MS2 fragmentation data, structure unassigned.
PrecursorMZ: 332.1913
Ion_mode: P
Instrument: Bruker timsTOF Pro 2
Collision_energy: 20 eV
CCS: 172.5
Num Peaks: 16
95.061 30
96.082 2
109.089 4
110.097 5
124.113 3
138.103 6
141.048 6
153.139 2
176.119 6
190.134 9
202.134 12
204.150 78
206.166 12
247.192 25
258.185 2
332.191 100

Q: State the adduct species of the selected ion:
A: [M+H]+
Q: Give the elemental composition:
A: C17H25N5S
Q: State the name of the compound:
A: N-methyl-6-[(1-methyl-1H-pyrazol-5-yl)methyl]-N-[(1,3-thiazol-2-yl)methyl]-6-azaspiro[2.5]octan-1-amine
Q: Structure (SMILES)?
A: CN(Cc1nccs1)C1CC12CCN(Cc1ccnn1C)CC2
